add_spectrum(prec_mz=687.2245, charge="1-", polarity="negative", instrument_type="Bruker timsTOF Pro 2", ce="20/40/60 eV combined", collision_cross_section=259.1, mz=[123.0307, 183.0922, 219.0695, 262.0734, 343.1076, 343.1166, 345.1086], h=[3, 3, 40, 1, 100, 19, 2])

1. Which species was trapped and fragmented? [2M-H]-
2. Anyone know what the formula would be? C16H17ClN6O
3. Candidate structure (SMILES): CC(C)c1c(C(=O)NCc2nnc[nH]2)cnn1-c1ccccc1Cl
